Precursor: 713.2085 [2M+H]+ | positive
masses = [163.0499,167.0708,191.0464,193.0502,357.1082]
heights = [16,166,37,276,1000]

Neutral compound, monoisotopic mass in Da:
356.1008
Molecular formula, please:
C18H16N2O6
Write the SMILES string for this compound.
COc1cc(C(=O)Nc2ccc3c(c2)oc(=O)n3C)cc2c1OCCO2
Instrument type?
Bruker timsTOF Pro 2
Which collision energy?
20/40/60 eV combined
Collision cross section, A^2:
257.3
